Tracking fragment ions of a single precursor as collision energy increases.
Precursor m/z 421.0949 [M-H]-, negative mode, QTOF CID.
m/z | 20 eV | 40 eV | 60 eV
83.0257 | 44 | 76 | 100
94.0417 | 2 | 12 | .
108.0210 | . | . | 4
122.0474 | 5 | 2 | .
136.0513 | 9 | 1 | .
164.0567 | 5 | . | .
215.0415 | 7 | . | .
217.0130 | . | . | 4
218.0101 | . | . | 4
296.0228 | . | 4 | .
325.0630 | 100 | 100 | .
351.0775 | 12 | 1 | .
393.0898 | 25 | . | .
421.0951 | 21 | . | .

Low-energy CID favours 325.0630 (C14H15Cl2N4O-), whereas high-energy CID favours 83.0257 (C3H3N2O-).
Fragments	351.0775 C17H12ClN6O-, 325.0630 C14H15Cl2N4O-, 94.0417 C4H4N3-, 83.0257 C3H3N2O-
Formula	C18H20Cl2N6O2
Smiles	CCC(CC)(NC(=O)c1cn(Cc2noc(C)n2)nn1)c1ccc(Cl)c(Cl)c1
